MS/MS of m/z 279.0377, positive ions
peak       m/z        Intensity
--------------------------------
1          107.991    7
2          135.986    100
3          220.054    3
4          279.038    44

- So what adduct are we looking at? [M+H]+
- What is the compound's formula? C11H10N4OS2
- Annotated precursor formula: C11H11N4OS2+
- Exercise: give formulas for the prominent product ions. 135.986 C6H2NOS+, 107.991 C5H2NS+
- 2D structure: CCCc1nnc(NC(=O)c2sccc2C#N)s1
- MS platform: Bruker timsTOF Pro 2
- Which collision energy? 20/40/60 eV combined
- Collision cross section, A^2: 161.4
